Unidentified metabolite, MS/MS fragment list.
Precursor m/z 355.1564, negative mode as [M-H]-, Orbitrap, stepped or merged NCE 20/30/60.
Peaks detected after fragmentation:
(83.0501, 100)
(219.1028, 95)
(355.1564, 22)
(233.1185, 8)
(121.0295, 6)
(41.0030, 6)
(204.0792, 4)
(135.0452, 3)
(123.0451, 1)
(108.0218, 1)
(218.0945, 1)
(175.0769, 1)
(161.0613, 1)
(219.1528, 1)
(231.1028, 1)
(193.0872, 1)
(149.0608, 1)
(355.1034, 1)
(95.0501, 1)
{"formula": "C21H24O5", "smiles": "COc1cc(CCC=CC(=O)CCc2ccc(O)c(OC)c2)ccc1O", "name": "Gingerenone A", "reported_from": "Zingiber officinale"}
